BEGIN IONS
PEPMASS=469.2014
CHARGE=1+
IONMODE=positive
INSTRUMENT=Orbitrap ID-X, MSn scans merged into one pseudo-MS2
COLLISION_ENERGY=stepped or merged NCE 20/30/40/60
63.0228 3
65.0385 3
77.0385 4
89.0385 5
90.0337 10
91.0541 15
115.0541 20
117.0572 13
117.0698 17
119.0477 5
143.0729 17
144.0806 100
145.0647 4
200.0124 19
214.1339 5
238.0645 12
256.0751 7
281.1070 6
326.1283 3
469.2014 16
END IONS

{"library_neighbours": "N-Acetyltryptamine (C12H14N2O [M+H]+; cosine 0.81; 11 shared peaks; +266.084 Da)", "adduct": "[M+H]+", "neutral_mass": "468.1944", "formula": "C23H28N6O3S", "diagnostic_ions": "77.0385 = phenyl", "rdbe": "13", "smiles": "CCC(C)n1nnc2cc(S(=O)(=O)N(C)CC(=O)NCCc3c[nH]c4ccccc34)ccc21"}
